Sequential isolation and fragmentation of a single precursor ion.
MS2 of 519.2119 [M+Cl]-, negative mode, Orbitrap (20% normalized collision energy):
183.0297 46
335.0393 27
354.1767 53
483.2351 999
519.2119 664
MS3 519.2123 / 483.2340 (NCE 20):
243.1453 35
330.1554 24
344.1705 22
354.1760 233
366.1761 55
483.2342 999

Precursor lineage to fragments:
C24H32ClN6O5-, minus ClH gives C24H31N6O5-
Formula	C24H32N6O5
Class	Amino acids, peptides, and analogues
Smiles	CC1NC(=O)CNC(=O)C(C(C)C)NC(=O)C(C)NC(=O)C(Cc2c[nH]c3ccccc23)NC1=O
